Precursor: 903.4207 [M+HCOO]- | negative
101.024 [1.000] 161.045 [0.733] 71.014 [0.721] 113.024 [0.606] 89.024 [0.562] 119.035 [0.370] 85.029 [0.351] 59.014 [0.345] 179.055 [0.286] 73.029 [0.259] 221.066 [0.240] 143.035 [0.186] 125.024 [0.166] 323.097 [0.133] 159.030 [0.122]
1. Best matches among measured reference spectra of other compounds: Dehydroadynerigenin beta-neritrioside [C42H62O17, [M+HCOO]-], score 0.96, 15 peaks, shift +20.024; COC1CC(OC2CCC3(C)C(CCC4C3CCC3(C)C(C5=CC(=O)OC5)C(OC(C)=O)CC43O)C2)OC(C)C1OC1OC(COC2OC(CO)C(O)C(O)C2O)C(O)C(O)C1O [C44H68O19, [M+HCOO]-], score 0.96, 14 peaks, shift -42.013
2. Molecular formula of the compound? C42H66O18
3. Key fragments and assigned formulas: 161.045 C6H9O5-, 119.035 C4H7O4-, 113.024 C5H5O3-, 101.024 C4H5O3-, 89.024 C3H5O3-, 85.029 C4H5O2-, 71.014 C3H3O2-, 59.014 C2H3O2-
4. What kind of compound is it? Steroids and steroid derivatives / Steroid lactones
5. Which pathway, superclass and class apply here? Terpenoids > Steroids
6. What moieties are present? lactone, alcohol, methoxy, glycoside, steroid-type tetracycle
7. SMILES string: COC1C(O)C(OC2CCC3(C)C(CCC4C3CCC3(C)C(C5=CC(=O)OC5)CCC43O)C2)OC(C)C1OC1OC(COC2OC(CO)C(O)C(O)C2O)C(O)C(O)C1O
8. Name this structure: Thevetin B
9. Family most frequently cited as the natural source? Apocynaceae
10. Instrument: Orbitrap ID-X
11. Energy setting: NCE 20/30/60 merged
